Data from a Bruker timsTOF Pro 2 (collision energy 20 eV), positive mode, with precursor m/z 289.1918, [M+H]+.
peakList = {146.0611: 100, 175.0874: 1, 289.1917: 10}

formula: C17H24N2O2
fragments: 146.0611 C9H8NO+
smiles: COc1ccc(CNCC2CCOC2C(C)C)cc1C#N
